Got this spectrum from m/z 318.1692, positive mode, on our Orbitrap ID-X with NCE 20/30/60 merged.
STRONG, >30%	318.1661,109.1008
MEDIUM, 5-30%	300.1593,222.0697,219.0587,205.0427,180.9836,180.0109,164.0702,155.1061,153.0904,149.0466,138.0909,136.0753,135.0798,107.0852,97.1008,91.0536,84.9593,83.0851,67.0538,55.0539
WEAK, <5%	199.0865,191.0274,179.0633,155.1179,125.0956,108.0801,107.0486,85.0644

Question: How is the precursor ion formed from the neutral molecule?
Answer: [M+H]+
Question: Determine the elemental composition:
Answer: C18H23NO4
Question: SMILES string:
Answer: COc1ccc(C)cc1NC(=O)C12CCC(C)(C(=O)O1)C2(C)C
